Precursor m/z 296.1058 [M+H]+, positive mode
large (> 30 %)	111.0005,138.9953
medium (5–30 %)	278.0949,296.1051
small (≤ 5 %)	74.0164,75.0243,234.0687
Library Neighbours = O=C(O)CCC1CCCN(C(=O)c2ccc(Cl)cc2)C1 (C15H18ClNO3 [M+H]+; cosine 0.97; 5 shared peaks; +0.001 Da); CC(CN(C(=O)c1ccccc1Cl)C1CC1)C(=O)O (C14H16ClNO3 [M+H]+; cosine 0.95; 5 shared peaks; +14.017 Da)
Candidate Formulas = C15H18ClNO3 (+3.4 ppm), C10H19Cl2N5O (+6.3 ppm), C9H16F2N5O2P (-8.3 ppm); 34 CHNOPSFCl formulas within 10 ppm
Formula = C15H18ClNO3
Fragments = 278.0949 C15H17ClNO2+, 138.9953 C7H4ClO+, 111.0005 C6H4Cl+
Smiles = O=C(O)CCC1CCCN(C(=O)c2cccc(Cl)c2)C1
Name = 3-[1-(3-chlorobenzoyl)piperidin-3-yl]propanoic acid
Instrument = Bruker timsTOF Pro 2
Collision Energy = 20/40/60 eV combined
Ccs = 166.1
